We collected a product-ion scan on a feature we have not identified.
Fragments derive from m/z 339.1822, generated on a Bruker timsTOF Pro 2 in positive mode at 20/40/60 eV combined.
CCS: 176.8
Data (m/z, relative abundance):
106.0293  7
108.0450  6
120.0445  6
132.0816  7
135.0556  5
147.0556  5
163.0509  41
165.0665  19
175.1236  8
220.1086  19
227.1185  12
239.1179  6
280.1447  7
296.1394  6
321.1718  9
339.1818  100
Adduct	[M+H]+
Neutral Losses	H2O (water) to 321.1718
Formula	C19H22N4O2
Smiles	CNC(=O)c1ccc(C(=O)N2CCCN(c3ccccc3)CC2)cn1
